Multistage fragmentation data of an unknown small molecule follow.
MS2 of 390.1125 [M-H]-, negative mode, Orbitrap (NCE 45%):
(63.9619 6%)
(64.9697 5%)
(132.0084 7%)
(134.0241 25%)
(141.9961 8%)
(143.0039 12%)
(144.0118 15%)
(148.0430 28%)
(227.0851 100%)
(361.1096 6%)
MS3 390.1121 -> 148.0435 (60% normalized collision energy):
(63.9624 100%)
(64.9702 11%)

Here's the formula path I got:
C18H20N3O5S- -(C13H10N2O3)-> C5H10NO2S-
What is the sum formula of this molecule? C18H21N3O5S. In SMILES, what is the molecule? Cn1cc(S(=O)(=O)N2CCCCC2)cc1C(=O)Nc1ccc2c(c1)OCO2.
